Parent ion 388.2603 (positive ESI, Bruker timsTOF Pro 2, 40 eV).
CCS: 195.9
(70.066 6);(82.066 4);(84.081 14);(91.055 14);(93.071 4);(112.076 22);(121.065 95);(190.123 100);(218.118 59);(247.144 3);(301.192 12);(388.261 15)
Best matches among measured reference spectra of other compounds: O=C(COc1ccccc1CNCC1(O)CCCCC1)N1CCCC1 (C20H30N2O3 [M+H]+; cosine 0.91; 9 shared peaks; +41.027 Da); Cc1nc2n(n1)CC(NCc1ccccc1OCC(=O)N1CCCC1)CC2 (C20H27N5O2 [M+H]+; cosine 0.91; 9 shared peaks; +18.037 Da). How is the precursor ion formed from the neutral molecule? [M+H]+. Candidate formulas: C22H33N3O3 (+2.1 ppm), C21H38ClNO3 (-2.6 ppm), C16H35F2N3O5 (-3.8 ppm), C17H33F4N3O2 (+5.5 ppm), C15H30FN9O2 (+6.1 ppm); 30 CHNOPSFCl formulas within 10 ppm. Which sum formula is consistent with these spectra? C22H33N3O3. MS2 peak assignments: 301.192 C18H25N2O2+, 218.118 C13H16NO2+, 190.123 C12H16NO+, 121.065 C8H9O+, 112.076 C6H10NO+, 91.055 C7H7+, 84.081 C5H10N+, 70.066 C4H8N+. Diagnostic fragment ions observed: 91.055 = benzyl/tropylium; 70.066 = pyrrolinium (proline/pyrrolidine immonium). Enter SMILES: N1(C2CCN(Cc3ccccc3OCC(=O)N3CCCC3)C2C)CCOCC1.
